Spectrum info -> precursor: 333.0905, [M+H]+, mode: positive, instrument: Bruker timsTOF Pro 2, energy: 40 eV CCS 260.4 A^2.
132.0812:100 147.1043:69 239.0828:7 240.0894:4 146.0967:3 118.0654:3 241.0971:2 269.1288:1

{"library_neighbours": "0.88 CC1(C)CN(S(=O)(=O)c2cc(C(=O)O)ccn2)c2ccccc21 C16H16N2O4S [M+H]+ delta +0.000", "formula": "C16H16N2O4S", "smiles": "CCc1ccc2c(c1)CCN2S(=O)(=O)c1cc(C(=O)O)ccn1"}
